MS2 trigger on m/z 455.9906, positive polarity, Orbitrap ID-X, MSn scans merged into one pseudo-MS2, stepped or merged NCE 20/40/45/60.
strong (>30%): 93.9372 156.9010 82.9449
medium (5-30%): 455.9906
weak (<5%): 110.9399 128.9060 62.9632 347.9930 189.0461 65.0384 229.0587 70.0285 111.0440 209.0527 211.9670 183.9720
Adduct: [M+H]+
Neutral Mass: 454.9818
Formula: C16H11Cl3F3N3O3
Fragments: 156.9010 C3Cl3O+; 93.9372 C2Cl2+
Rdbe: 10
Smiles: FC(F)(F)c1c(C(=O)OCC)cnn1-c1ccc(NC(=O)C(Cl)=C(Cl)Cl)cc1
Name: Pyr3
